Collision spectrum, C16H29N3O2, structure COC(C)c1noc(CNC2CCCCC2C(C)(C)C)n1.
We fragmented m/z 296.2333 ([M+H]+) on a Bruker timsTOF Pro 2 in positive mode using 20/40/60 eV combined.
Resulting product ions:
high (above 30% of base peak)	83.086 168.175
mid (5-30%)	81.070 97.101 100.051 139.149 158.093 238.192
